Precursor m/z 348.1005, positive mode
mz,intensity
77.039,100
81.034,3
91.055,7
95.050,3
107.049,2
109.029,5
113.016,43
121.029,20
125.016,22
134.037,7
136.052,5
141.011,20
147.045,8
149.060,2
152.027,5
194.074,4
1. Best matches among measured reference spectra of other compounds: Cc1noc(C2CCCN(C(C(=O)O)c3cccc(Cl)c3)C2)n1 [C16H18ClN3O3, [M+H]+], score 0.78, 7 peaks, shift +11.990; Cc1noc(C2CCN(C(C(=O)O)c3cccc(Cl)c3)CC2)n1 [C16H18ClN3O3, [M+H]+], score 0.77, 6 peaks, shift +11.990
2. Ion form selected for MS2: [M+H]+
3. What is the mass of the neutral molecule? 347.0924
4. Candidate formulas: C11H24Cl2N3O3P (0.0 ppm), C18H18ClNO4 (+2.3 ppm), C11H20F2NO7P (-3.8 ppm), C12H20ClF2NO6 (-4.3 ppm); 86 CHNOPSFCl formulas within 10 ppm
5. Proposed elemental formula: C18H18ClNO4
6. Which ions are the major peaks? 147.045 C9H7O2+, 141.011 C7H6ClO+, 125.016 C7H6Cl+, 121.029 C7H5O2+, 113.016 C6H6Cl+, 109.029 C6H5O2+, 91.055 C7H7+, 77.039 C6H5+
7. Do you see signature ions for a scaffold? 125.016 = chlorobenzyl, 91.055 = benzyl/tropylium, 77.039 = phenyl
8. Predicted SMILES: CN(CC1COc2ccccc2O1)C(C(=O)O)c1cccc(Cl)c1
9. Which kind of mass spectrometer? Bruker timsTOF Pro 2
10. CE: 60 eV
11. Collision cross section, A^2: 176.1
